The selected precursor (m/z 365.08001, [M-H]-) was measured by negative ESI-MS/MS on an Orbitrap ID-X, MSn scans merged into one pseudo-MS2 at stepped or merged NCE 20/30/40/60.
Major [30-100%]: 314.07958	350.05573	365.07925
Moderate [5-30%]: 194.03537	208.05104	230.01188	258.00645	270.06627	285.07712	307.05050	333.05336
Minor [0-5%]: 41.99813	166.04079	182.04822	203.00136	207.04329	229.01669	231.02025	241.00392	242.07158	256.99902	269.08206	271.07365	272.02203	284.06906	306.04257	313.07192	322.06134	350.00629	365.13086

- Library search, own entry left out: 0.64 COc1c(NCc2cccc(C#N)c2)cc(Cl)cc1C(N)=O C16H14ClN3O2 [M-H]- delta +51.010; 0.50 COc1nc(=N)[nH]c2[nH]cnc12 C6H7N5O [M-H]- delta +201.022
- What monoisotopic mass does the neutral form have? 366.0884
- Formula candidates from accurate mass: C13H22ClF3O4S (-1.8 ppm), C19H15ClN4O2 (-2.9 ppm), C11H17Cl2FN8O (-3.7 ppm), C25H12F2O (+4.5 ppm); 76 CHNOPSFCl formulas within 5 ppm
- Which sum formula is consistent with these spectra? C19H15ClN4O2
- Which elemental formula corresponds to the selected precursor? C19H14ClN4O2-
- Class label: Organoheterocyclic compounds > Indoles and derivatives > Pyridoindoles
- Proposed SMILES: COc1c(Cl)cc2c([nH]c3cnccc32)c1NC(=O)c1cccnc1C
